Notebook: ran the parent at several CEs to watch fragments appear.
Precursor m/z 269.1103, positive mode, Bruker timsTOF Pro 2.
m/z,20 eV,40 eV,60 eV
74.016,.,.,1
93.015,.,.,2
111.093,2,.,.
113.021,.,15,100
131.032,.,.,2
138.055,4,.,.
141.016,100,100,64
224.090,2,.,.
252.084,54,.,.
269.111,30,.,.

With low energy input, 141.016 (C7H3F2O+) is the prominent product ion; with high energy input, 113.021 (C6H3F2+) is.
{"adduct": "[M+H]+", "fragments": "252.084 C13H12F2NO2+, 141.016 C7H3F2O+, 113.021 C6H3F2+", "formula": "C13H14F2N2O2", "smiles": "CC1CN(C(=O)c2ccc(F)cc2F)CC1C(N)=O"}
